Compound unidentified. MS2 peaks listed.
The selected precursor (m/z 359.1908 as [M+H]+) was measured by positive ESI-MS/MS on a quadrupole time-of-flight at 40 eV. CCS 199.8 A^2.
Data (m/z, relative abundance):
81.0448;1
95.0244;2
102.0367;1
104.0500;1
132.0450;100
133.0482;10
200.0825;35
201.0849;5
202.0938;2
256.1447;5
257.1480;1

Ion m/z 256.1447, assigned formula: C15H18N3O+. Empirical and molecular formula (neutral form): C19H26N4OS. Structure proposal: c1nn(C(C)(C)C)cc1C(=O)Nc1cccc(CN2CCSCC2)c1.
